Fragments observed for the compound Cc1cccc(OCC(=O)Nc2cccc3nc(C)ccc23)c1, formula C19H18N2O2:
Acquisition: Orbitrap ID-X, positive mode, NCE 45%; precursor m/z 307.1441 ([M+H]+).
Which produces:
MAJOR	199.087
MODERATE	157.089 159.092 171.092 185.071
MINOR	158.084 307.144
